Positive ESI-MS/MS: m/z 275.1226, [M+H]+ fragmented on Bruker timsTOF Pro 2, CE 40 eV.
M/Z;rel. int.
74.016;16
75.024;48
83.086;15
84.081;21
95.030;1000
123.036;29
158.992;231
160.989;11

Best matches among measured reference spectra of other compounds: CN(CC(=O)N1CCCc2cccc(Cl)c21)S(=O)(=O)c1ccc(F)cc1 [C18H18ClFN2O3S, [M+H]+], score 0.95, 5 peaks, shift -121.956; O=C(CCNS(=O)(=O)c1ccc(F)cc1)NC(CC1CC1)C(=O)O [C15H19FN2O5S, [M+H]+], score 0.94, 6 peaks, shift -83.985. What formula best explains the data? C12H19FN2O2S. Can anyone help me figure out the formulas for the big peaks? 158.992 C6H4FO2S+, 95.030 C6H4F+. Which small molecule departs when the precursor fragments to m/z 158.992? C6H16N2. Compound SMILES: C(C)C(N)(CC)CNS(=O)(=O)c1cccc(F)c1. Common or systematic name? N-(2-amino-2-ethylbutyl)-3-fluorobenzene-1-sulfonamide.
